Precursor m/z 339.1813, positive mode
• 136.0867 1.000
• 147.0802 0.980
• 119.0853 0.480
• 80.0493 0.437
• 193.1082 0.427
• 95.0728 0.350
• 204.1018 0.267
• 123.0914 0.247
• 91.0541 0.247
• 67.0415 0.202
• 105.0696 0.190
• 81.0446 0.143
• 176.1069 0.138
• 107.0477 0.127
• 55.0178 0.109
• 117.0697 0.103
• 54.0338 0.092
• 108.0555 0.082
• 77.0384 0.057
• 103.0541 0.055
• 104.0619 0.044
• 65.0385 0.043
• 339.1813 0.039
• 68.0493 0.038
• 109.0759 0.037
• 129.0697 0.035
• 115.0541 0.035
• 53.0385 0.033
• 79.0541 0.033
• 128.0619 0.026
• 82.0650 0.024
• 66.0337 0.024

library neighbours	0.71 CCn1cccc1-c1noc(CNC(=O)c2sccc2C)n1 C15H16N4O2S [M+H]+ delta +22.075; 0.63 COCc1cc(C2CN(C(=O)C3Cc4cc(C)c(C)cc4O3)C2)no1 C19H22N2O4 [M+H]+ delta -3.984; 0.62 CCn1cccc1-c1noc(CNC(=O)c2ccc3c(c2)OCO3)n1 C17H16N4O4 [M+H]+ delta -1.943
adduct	[M+H]+
formula	C19H22N4O2
diagnostic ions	91.0541 = benzyl/tropylium
smiles	CCn1cccc1-c1noc(CNC(=O)CCc2cccc(C)c2)n1
instrument	Orbitrap ID-X, MSn scans merged into one pseudo-MS2
collision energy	NCE 15/20/40/60 merged
